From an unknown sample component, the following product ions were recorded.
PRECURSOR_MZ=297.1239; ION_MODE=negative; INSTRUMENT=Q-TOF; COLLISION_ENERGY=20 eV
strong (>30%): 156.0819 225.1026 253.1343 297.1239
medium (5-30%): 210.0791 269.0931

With [M-H]- as the ion type, we get M = 297.1239 + 1.0073 = 298.1312.
10 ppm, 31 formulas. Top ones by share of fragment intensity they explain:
C9H22N4O5S +0.3 ppm, 100%
C11H19N6O2P +1.6 ppm, 100%
C17H18N2O3 -1.9 ppm, 100%
Rather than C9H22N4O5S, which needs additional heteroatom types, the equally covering C17H18N2O3 is selected (-1.9 ppm, RDBE 10).
Annotated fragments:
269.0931 C15H13N2O3-, loss of ethylene (C2H4)
253.1343 C16H17N2O-, loss of carbon dioxide (CO2)
225.1026 C14H13N2O-, loss of C3H4O2
210.0791 C13H10N2O-, loss of C4H7O2
156.0819 C11H10N-, loss of C6H7NO3
Observed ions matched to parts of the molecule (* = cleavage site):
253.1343 *C1(NC(=O)c2cc3ccc(C)cc3nc2C)CCC1
156.0819 *c1cc2ccc(C)cc2nc1C
Our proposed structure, C(=O)(O)C1(NC(=O)c2cc3ccc(C)cc3nc2C)CCC1, matches the formula C17H18N2O3.
